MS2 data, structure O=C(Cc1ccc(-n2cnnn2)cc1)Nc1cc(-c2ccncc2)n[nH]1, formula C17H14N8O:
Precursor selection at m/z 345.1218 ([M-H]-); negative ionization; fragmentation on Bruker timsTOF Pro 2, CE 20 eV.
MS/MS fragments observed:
LARGE (over 30%): 185.047 [C9H5N4O-],157.041,159.068 [C8H7N4-],345.123 [C17H13N8O-]
MEDIUM (5 to 30%): 317.116,129.046 [C8H5N2-],290.104
SMALL (up to 5%): 131.062
CCS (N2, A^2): 190.5
